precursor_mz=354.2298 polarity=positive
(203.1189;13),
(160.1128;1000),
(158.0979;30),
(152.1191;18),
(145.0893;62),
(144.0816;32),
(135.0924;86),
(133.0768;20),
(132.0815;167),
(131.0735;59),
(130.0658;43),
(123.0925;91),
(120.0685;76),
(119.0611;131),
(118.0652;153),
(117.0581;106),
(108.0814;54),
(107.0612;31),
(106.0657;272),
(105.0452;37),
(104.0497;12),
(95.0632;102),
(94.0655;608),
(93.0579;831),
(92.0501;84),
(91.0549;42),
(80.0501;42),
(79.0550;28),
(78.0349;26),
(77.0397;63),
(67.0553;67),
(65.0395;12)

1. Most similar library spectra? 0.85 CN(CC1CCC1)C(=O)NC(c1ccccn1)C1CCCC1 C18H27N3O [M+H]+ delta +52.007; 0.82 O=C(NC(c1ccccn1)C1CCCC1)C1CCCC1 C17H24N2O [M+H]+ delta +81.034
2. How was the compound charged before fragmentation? [M+H]+
3. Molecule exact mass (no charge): 353.2216
4. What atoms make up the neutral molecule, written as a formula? C20H27N5O
5. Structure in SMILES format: Cn1ncc(C2CC2)c1CNC(=O)NC1CCCC1Cc1ccccn1
6. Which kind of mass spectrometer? Bruker timsTOF Pro 2
7. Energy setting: 60 eV
8. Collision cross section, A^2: 184.0
